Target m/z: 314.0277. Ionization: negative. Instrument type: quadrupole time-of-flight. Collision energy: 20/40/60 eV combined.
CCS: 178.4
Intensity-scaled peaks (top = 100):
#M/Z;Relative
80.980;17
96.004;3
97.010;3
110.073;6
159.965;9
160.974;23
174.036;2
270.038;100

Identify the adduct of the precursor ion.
[M-H]-
Write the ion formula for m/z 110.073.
C5H8N3-
Losses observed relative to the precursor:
CO2 (carbon dioxide) to 270.038
Identify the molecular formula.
C11H13N3O4S2
What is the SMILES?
Cc1cc(S(=O)(=O)N(C)c2ccn(C)n2)sc1C(=O)O
